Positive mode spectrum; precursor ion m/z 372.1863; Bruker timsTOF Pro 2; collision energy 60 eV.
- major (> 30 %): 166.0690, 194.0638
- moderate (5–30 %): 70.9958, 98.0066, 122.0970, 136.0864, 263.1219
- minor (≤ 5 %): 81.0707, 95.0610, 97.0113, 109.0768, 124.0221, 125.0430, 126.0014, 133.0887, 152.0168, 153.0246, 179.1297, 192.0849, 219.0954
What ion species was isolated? [M+H]+
What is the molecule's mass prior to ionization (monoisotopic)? 371.1780
MolecularFormula: C19H25N5OS
Substructures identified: amide, piperazine, thiazole, pyrimidine
Suggested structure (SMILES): Cc1nccc(N2CCN(C(=O)c3sc(C4CCCC4)nc3C)CC2)n1
